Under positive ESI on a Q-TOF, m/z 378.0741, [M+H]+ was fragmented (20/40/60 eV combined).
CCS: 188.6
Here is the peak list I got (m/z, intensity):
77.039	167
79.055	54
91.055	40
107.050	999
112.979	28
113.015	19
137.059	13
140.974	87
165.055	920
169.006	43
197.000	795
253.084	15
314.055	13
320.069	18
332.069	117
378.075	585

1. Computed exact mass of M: 377.0666
2. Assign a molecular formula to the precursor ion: C18H17ClNO6+
3. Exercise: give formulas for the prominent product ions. 332.069 C17H15ClNO4+; 197.000 C9H6ClO3+; 169.006 C8H6ClO2+; 165.055 C9H9O3+; 140.974 C6H2ClO2+; 107.050 C7H7O+; 79.055 C6H7+; 77.039 C6H5+
4. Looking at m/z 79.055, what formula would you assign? C6H7+
5. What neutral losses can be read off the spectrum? CH2O2 (formic acid (or H2O + CO)) to 332.069
6. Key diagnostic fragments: 91.055 = benzyl/tropylium; 77.039 = phenyl
7. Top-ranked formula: C18H16ClNO6
8. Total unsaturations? 11
9. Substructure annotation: carboxylic acid, amide, benzene ring, aryl chloride
10. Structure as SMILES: O=C(O)COc1cccc(CNC(=O)c2cc(Cl)c3c(c2)OCCO3)c1
